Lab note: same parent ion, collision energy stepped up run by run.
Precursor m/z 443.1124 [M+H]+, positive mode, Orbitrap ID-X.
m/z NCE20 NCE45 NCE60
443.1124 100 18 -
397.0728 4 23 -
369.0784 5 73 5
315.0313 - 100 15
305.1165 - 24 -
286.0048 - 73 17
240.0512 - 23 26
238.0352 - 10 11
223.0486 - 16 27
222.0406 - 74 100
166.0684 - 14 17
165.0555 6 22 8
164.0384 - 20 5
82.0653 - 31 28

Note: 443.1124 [C19H27N2O4S3+] is the top peak at low CE, replaced by 222.0406 [C11H12NS2+] once the energy is high.
1. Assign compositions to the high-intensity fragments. 397.0728 C17H21N2O3S3+; 369.0784 C16H21N2O2S3+; 223.0486 C11H13NS2+; 222.0406 C11H12NS2+; 164.0384 C5H10NO3S+; 82.0653 C5H8N+
2. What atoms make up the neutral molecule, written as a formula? C19H26N2O4S3
3. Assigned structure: CCOC(=O)C1CCN(S(=O)(=O)c2cc(-c3nc(C(C)(C)C)cs3)cs2)CC1
4. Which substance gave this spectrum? ETHYL 1-{[4-(4-TERT-BUTYL-1,3-THIAZOL-2-YL)THIOPHEN-2-YL]SULFONYL}PIPERIDINE-4-CARBOXYLATE
